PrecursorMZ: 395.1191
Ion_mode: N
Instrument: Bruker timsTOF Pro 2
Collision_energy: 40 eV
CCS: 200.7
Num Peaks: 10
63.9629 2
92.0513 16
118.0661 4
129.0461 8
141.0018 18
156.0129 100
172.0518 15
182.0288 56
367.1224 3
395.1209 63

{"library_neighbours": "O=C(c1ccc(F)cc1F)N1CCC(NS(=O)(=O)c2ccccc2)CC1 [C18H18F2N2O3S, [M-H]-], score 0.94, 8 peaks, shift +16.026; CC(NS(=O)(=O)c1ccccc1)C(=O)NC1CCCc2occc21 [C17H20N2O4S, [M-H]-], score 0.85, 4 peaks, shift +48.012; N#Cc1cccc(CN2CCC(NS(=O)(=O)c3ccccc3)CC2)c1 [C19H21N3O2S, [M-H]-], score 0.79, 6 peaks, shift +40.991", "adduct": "[M-H]-", "neutral_mass": "396.1256", "formula": "C20H20N4O3S", "fragments": "182.0288 C8H8NO2S-, 172.0518 C9H6N3O-, 156.0129 C6H6NO2S-, 141.0018 C6H5O2S-, 92.0513 C6H6N-", "smiles": "O=C(c1ccc2nccnc2c1)N1CCC(NS(=O)(=O)c2ccccc2)CC1"}
